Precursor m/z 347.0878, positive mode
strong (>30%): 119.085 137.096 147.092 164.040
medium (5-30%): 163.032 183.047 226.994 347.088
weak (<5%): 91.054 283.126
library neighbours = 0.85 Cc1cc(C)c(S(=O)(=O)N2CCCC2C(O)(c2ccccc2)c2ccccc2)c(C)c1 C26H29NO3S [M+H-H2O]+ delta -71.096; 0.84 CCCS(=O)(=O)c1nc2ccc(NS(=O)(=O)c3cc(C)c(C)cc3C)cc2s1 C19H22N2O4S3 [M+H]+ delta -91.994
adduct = [M+H]+
candidate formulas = C17H18N2O2S2 (-1.3 ppm), C9H20ClFN6OS2 (-2.1 ppm), C25H11FO (+3.3 ppm), C12H18F3O6P (+3.5 ppm), C15H9F3N6O (+4.4 ppm); 55 CHNOPSFCl formulas within 5 ppm
formula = C17H18N2O2S2
fragments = 164.040 C8H8N2S+, 163.032 C8H7N2S+, 119.085 C9H11+
smiles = Cc1cc(C)c(S(=O)(=O)Nc2nc3c(C)cccc3s2)c(C)c1
instrument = Orbitrap ID-X
collision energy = NCE 30
